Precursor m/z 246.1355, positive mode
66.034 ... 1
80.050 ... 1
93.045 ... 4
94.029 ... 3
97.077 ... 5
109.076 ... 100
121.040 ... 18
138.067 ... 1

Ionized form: [M+H]+. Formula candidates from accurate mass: C12H15N5O (+2.3 ppm), C9H16FN5O2 (-2.4 ppm), C10H20N3O2P (-4.4 ppm), C11H20ClN3O (-5.2 ppm), C11H19NO5 (+7.8 ppm); 8 CHNOPSFCl formulas within 10 ppm. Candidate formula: C12H15N5O. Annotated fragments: 121.040 C6H5N2O+; 109.076 C6H9N2+; 97.077 C5H9N2+; 93.045 C5H5N2+. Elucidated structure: Cc1ncncc1C(=O)NCc1cnn(C)c1C. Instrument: Bruker timsTOF Pro 2. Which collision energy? 40 eV. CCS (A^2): 163.3.
